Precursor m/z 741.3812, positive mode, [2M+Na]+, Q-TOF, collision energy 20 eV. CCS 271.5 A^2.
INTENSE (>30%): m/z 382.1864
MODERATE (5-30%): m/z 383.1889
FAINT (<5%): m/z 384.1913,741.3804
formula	C18H25N5O3
